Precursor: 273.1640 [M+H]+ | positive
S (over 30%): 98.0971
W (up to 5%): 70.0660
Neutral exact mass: 272.1558
Which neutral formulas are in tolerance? C21H20 (+0.8 ppm), C8H19F3N6O (-1.9 ppm), C13H24N2O2S (+3.2 ppm), C10H23ClF2N4 (-4.4 ppm), C15H22F2O2 (-7.6 ppm); 11 CHNOPSFCl formulas within 10 ppm
Formula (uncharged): C13H24N2O2S
Precursor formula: C13H25N2O2S+
Which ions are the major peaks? 98.0971 C6H12N+; 70.0660 C4H8N+
Identify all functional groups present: amide; alcohol; tertiary amine; thioether; piperidine
Which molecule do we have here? (2S)-N-[4-(hydroxymethyl)thian-4-yl]-1-methylpiperidine-2-carboxamide
Which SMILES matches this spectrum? CN1CCCCC1C(=O)NC1(CO)CCSCC1
MS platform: Bruker timsTOF Pro 2
Which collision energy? 40 eV
CCS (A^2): 166.9
